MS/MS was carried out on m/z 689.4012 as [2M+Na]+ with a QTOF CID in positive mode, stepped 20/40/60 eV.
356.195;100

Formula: C18H27N3O3
Rdbe: 7
